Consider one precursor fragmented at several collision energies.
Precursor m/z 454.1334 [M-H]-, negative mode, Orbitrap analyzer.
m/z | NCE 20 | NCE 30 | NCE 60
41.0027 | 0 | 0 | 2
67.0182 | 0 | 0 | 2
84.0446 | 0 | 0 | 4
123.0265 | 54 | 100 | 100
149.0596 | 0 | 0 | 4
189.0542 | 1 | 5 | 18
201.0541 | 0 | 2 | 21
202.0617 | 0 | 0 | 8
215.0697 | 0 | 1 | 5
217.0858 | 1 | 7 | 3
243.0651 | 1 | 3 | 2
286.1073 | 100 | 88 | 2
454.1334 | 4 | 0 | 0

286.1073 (C16H16NO4-) dominates at low energy and 123.0265 (C7H7S-) at high energy.
- Main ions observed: 286.1073 C16H16NO4-, 201.0541 C12H9O3-, 189.0542 C11H9O3-, 123.0265 C7H7S-
- Formula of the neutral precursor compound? C24H25NO6S
- Annotation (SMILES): Cc1c(CCC(=O)NC(CSCc2ccccc2)C(=O)O)c(=O)oc2c(C)c(O)ccc12
- Name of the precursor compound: EiM07-29140
